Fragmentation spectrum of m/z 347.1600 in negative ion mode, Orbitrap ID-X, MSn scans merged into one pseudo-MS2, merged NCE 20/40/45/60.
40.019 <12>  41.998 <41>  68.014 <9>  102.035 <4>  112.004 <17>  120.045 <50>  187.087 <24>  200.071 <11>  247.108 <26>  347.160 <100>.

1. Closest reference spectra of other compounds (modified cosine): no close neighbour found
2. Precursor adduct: [M-H]-
3. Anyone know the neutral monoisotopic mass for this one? 348.1685
4. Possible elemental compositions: C16H26F2N2O2S (-3.0 ppm), C18H24N2O5 (-3.6 ppm), C13H28Cl2F2N4 (+3.9 ppm), C14H20N8O3 (+4.1 ppm); 30 CHNOPSFCl formulas within 5 ppm
5. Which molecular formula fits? C18H24N2O5
6. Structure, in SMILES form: COC(=O)C1CC(NC(=O)c2ccccc2)CN1C(=O)OC(C)(C)C
